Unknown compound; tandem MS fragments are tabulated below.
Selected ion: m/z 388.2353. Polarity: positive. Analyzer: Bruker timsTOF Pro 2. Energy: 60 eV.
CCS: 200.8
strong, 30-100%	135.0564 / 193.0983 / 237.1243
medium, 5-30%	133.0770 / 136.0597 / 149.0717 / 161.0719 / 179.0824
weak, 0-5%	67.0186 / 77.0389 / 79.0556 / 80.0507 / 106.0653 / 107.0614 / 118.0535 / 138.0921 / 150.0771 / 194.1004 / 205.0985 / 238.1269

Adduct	[M+H]+
Neutral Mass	387.2270
Precursor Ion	C20H30N5O3+
Fragments	237.1243 C12H17N2O3+, 193.0983 C10H13N2O2+, 179.0824 C9H11N2O2+, 161.0719 C9H9N2O+, 149.0717 C8H9N2O+, 135.0564 C7H7N2O+, 133.0770 C8H9N2+
Formula	C20H29N5O3
Rdbe	9
Groups	amide; methoxy; piperidine; pyrazole
Smiles	O1C(C)Cc2c(C(=O)N3CCC(c4cn[nH]c4)CC3)nn(CCOC)c2C1C
